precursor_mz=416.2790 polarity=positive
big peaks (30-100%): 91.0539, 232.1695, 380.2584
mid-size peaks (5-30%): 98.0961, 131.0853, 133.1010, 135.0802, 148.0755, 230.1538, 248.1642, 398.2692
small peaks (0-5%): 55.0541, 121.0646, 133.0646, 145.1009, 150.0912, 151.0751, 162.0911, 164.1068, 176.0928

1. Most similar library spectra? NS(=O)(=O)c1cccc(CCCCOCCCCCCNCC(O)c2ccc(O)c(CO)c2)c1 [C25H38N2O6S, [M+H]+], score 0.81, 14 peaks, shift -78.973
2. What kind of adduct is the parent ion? [M+H]+
3. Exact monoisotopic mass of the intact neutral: 415.2723
4. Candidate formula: C25H37NO4
5. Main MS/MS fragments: 380.2584 C25H34NO2+; 248.1642 C15H22NO2+; 232.1695 C15H22NO+; 230.1538 C15H20NO+; 91.0539 C7H7+
6. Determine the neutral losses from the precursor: H4O2 (two waters) to 380.2584
7. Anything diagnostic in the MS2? 91.0539 = benzyl/tropylium
8. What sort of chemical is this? Benzene and substituted derivatives / Benzyl alcohols
9. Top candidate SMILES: OCc1cc(C(O)CNCCCCCCOCCCCc2ccccc2)ccc1O
10. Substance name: salmeterol
11. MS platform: Orbitrap ID-X
12. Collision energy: 30% (normalized)
